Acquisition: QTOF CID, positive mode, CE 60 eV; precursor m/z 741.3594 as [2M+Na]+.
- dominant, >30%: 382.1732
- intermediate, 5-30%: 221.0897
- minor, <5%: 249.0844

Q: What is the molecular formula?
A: C19H25N3O4
Q: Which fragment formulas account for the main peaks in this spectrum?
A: 382.1732 C19H25N3NaO4+; 221.0897 C9H14N2NaO3+
Q: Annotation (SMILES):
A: N1(C(C)=O)CC(O)CC1C(=O)NC(C)C(=O)N1c2ccccc2CC1C
